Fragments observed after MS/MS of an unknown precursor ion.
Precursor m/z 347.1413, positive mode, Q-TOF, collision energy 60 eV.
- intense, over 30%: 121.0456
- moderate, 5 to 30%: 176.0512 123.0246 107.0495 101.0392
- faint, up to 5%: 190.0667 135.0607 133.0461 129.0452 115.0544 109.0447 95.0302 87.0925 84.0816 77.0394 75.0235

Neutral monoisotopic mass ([M+H]+): 347.1413 - 1.0073 = 346.1340 Da
Taking C18H19FN2O4 from the 79 candidates at 10 ppm (+3.3 ppm error, RDBE 10).
Consistent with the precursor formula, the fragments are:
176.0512 C10H7FNO+, loss of C8H13NO3
107.0495 C7H7O+, loss of C11H13FN2O3
The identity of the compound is O=C(O)C1CCN(C(=O)CCc2ncc(-c3ccc(F)cc3)o2)CC1, formula C18H19FN2O4.
